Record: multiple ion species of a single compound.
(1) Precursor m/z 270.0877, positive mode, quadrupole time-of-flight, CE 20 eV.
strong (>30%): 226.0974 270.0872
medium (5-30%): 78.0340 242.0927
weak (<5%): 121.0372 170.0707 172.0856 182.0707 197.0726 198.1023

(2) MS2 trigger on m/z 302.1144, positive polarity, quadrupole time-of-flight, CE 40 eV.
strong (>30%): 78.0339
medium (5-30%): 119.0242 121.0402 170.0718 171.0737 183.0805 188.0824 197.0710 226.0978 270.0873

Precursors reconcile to 301.1066 from 270.0877 as [M+H-CH3OH]+; 301.1071 from 302.1144 as [M+H]+.
Question: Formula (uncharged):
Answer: C15H15N3O4
Question: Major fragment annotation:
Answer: from the [M+H-CH3OH]+ precursor, 242.0927 C13H12N3O2+; 226.0974 C13H12N3O+; 198.1023 C12H12N3+; 172.0856 C10H10N3+; 78.0340 C5H4N+
Question: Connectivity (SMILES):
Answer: c12c(C(=O)Nc3cccnc3C(=O)OC)noc1CCCC2
Question: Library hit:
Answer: methyl 3-(4,5,6,7-tetrahydro-1,2-benzoxazole-3-amido)pyridine-2-carboxylate
